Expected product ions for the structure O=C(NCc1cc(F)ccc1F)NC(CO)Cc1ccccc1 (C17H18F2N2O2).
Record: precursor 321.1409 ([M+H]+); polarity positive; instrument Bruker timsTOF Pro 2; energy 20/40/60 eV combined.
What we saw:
big peaks, > 30 %: 91.0545 [C7H7+],152.1076 [C9H14NO+],117.0703 [C9H9+]. mid-size peaks, 5–30 %: 127.0359 [C7H5F2+],105.0701 [C8H9+],115.0548 [C9H7+]. small peaks, ≤ 5 %: 134.0967 [C9H12N+],321.1411 [C17H19F2N2O2+].
